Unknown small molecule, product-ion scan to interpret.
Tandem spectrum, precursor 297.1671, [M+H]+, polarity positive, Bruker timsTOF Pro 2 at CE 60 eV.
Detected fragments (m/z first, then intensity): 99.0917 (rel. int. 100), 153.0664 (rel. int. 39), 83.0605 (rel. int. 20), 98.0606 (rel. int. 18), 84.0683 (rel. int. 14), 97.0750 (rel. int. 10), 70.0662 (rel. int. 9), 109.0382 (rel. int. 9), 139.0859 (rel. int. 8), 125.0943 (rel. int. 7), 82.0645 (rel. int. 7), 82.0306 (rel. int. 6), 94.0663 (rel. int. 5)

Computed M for [M+H]+: 297.1671 - 1.0073 = 296.1598
Mass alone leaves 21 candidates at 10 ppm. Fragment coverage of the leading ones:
C12H20N6O3 +0.5 ppm, 100%
C10H22F2N6S +1.2 ppm, 78%
C10H17FN10 -7.9 ppm, 82%
C10H19F3N6O +8.7 ppm, 81%
Alternative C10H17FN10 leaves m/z 153.0664 unexplained; C12H20N6O3 annotates it as C7H9N2O2+.
Note: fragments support C12H20N6O3 best. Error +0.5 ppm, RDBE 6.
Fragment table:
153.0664 C7H9N2O2+, loss of C5H12N4O
99.0917 C5H11N2+, loss of C7H10N4O3
98.0606 C5H8NO+, loss of C7H13N5O2
97.0750 C5H9N2+, loss of C7H12N4O3
84.0683 C4H8N2+, loss of C8H13N4O3
83.0605 C4H7N2+, loss of C8H14N4O3
70.0662 C4H8N+, loss of C8H13N5O3
The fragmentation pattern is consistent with CNC(=O)NCC(=O)N1CCN(Cc2noc(C)n2)CC1, formula C12H20N6O3.
